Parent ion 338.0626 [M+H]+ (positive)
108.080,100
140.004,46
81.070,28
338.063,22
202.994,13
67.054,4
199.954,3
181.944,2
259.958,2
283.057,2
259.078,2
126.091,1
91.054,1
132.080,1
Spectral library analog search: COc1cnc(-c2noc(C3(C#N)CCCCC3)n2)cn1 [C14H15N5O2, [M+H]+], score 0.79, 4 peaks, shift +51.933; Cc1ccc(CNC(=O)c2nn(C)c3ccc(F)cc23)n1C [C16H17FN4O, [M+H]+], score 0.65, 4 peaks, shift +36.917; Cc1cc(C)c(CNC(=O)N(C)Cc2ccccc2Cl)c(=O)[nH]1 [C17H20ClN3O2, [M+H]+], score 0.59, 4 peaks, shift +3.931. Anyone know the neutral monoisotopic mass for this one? 337.0555. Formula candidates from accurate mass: C14H15N3O3S2 (-0.5 ppm), C17H11F4NS (+1.5 ppm), C13H10F2N5O2P (+3.9 ppm); 50 CHNOPSFCl formulas within 5 ppm. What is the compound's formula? C14H15N3O3S2. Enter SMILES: CS(=O)(=O)c1sccc1-c1noc(C2(C#N)CCCCC2)n1. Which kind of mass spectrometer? Orbitrap ID-X. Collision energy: NCE 20%.
